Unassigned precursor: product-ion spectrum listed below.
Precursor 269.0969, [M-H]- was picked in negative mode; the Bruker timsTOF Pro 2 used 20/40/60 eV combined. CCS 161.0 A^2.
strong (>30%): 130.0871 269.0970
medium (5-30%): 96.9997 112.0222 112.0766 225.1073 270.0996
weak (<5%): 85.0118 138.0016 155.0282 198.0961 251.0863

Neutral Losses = CO2 (carbon dioxide) to 225.1073
Formula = C12H18N2O3S
Smiles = CC(C)(CCC(=O)O)NC(=O)CCc1cscn1
